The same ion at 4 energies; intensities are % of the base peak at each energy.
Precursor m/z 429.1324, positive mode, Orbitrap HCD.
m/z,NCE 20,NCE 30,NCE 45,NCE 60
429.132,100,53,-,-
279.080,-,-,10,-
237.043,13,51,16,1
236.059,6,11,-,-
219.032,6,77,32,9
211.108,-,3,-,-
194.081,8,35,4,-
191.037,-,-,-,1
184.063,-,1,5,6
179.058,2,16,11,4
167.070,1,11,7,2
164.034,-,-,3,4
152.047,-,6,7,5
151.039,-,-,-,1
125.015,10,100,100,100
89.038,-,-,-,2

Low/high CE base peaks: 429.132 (C21H22ClN4O4+) / 125.015 (C7H6Cl+).
adduct: [M+H]+
formula: C21H21ClN4O4
smiles: COc1ccc(C=NNC(=O)c2ccn(Cc3ccc(Cl)cc3)n2)c(OC)c1OC
